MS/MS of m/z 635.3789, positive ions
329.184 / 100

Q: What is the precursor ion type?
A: [2M+Na]+
Q: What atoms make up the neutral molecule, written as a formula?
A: C17H26N2O3
Q: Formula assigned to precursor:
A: C34H52N4NaO6+
Q: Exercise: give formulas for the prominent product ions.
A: 329.184 C17H26N2NaO3+
Q: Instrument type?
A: Bruker timsTOF Pro 2
Q: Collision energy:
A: 20 eV
Q: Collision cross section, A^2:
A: 239.2
